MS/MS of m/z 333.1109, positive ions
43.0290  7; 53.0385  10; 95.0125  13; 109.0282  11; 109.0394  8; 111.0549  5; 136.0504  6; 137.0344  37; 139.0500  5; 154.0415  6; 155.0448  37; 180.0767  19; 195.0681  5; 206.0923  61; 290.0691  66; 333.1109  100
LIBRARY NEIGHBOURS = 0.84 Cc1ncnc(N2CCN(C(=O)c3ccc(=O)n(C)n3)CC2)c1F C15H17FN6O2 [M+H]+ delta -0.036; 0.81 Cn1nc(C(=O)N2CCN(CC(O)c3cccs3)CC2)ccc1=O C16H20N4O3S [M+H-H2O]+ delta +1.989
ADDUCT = [M+H]+
FORMULA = C16H17ClN4O2
FRAGMENTS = 290.0691 C14H13ClN3O2+; 206.0923 C10H12N3O2+; 180.0767 C8H10N3O2+; 154.0415 C8H9ClN+; 137.0344 C6H5N2O2+; 136.0504 C6H6N3O+; 109.0394 C5H5N2O+; 53.0385 C4H5+
RDBE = 10
SMILES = C1CN(C(=O)c2ccc(=O)n(C)n2)CCN1c1ccccc1Cl
INSTRUMENT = Orbitrap ID-X, MSn scans merged into one pseudo-MS2
COLLISION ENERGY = merged NCE 20/30/40/60
